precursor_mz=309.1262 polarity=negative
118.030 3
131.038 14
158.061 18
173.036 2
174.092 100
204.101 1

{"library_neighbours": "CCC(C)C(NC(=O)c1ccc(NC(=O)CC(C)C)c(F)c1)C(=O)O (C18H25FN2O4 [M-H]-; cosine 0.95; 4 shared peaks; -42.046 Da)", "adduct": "[M-H]-", "formula": "C15H19FN2O4", "fragments": "174.092 C11H12NO-, 158.061 C10H8NO-, 131.038 C8H5NO-", "groups": "carboxylic acid; amide; benzene ring; aryl fluoride", "smiles": "CC(C)CC(=O)Nc1ccc(C(=O)NC(C)C(=O)O)cc1F", "instrument": "Bruker timsTOF Pro 2", "collision_energy": "40 eV", "ccs": "186.4"}
